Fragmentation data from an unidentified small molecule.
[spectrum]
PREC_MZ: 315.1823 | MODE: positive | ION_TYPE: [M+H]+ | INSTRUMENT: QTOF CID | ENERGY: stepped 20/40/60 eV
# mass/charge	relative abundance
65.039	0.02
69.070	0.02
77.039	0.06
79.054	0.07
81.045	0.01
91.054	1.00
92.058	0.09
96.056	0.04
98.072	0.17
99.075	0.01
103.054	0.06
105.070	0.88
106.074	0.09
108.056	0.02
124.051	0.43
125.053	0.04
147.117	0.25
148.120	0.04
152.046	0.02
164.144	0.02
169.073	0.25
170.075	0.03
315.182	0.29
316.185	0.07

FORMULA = C17H22N4O2
SMILES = CC(NC(=O)C(=O)Nc1ccn(C)n1)C(C)(C)c1ccccc1
